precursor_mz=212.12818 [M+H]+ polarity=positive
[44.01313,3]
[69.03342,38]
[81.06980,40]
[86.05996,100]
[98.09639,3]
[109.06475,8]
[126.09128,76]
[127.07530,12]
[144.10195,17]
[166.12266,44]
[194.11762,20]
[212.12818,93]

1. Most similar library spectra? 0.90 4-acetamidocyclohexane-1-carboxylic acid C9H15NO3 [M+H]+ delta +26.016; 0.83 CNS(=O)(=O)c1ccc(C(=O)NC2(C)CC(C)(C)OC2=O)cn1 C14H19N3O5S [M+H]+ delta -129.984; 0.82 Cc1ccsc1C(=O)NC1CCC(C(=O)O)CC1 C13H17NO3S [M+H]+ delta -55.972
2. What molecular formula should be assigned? C11H17NO3
3. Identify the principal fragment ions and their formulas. 166.12266 C10H16NO+, 126.09128 C7H12NO+, 86.05996 C4H8NO+
4. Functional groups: carboxylic acid, amide
5. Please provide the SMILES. O=C(O)C1CCC(NC(=O)C2CC2)CC1
6. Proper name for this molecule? 4-cyclopropaneamidocyclohexane-1-carboxylic acid
7. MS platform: Orbitrap ID-X
8. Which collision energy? NCE 20
